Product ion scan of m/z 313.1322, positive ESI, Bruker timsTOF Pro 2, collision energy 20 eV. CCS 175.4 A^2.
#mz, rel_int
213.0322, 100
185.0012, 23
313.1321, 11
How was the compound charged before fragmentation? [M+H]+. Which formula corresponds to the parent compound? C15H21ClN2O3. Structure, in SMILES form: CCOc1c(Cl)cc(C(=O)N2CCNCC2C)cc1OC.
